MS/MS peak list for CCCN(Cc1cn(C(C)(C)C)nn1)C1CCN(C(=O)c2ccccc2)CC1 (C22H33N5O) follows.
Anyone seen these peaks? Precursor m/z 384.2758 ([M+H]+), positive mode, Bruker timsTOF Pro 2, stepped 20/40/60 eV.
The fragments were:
384.2765 999 C22H34N5O+
105.0338 936 C7H5O+
112.1124 422 C7H14N+
247.1806 302 C15H23N2O+
188.1074 227 C12H14NO+
77.0387 197 C6H5+
328.2136 142 C18H26N5O+
110.0967 131 C7H12N+
229.1701 59 C15H21N2+
209.1760 53 C11H21N4+
259.1802 53 C16H23N2O+
95.0731 48 C6H9N+
Ion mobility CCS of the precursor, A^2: 204.9
